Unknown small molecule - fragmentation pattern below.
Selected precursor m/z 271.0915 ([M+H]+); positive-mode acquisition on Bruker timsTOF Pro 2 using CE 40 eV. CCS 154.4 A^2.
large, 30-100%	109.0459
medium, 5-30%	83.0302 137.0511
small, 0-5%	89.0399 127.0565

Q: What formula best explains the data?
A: C12H15FN2O2S
Q: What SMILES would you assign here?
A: CCN(CCC#N)S(=O)(=O)c1ccc(C)c(F)c1
